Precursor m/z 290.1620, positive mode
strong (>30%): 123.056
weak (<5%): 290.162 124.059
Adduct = [M+H]+
Candidate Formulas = C14H19N5O2 (+2.9 ppm), C14H27NOS2 (+4.6 ppm), C11H23ClF3N3 (+5.1 ppm); 13 CHNOPSFCl formulas within 10 ppm
Formula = C14H19N5O2
Precursor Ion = C14H20N5O2+
Rdbe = 8
Smiles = Cc1noc(C2CCN(C(=O)c3cn(C)nc3C)CC2)n1
Instrument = Bruker timsTOF Pro 2
Collision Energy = 20 eV
Ccs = 171.0
